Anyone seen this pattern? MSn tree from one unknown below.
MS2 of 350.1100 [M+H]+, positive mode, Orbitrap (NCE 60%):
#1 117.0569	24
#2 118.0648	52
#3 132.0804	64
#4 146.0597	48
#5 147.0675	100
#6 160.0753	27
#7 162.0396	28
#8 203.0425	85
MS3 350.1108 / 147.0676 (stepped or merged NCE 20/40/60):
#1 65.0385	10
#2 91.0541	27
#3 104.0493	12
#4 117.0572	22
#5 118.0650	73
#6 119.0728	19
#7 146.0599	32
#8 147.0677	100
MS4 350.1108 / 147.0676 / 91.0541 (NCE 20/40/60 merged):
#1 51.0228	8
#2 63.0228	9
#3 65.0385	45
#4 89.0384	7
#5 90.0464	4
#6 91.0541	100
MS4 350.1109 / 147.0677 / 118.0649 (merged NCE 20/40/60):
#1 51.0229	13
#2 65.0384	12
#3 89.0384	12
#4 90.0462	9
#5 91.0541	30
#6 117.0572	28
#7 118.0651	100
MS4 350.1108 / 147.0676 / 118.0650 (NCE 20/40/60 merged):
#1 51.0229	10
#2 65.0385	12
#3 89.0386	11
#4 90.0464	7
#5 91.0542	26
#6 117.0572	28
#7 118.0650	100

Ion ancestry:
C17H15F3N3O2+, minus C8H6F3N2O gives C9H9NO+, minus CHO gives C8H8N+
C17H15F3N3O2+, minus C8H6F3N2O gives C9H9NO+, minus CHO gives C8H8N+
1. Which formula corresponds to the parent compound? C17H14F3N3O2
2. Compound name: EiM08-38345
3. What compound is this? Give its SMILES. Cn1ccc2c(OCC(=O)Nc3ccc(C(F)(F)F)nc3)cccc21
